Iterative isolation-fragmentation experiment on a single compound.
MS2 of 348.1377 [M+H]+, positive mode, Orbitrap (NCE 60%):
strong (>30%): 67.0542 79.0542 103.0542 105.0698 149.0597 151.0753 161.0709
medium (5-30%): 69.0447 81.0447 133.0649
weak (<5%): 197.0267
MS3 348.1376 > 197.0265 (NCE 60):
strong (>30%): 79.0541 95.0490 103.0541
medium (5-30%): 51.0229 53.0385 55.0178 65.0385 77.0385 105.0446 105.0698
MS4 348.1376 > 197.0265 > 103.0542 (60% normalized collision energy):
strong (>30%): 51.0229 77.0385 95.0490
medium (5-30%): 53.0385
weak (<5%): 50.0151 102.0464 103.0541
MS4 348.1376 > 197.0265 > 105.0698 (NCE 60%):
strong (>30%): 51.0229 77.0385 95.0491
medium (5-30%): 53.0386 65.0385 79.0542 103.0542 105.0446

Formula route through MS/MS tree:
C17H22N3O3S+ -(C8H13N3)-> C9H9O3S+ -(CH2O3S)-> C8H7+
C17H22N3O3S+ -(C8H13N3)-> C9H9O3S+ -(CO3S)-> C8H9+
Predicted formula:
C17H21N3O3S
Resolved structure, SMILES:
CC1Cc2cc(S(=O)(=O)NC3CC(Cn4cccn4)C3)ccc2O1
